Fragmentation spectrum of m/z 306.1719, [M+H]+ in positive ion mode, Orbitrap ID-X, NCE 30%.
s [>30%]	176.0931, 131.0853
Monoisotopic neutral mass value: 305.1640. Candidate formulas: C15H28FNS2 (-0.3 ppm), C18H19N5 (+1.9 ppm), C17H24ClN3 (-4.1 ppm); 9 CHNOPSFCl formulas within 5 ppm. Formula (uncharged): C18H19N5. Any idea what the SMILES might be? Cc1cnn(-c2cc(NC3CCCc4ccccc43)ncn2)c1.
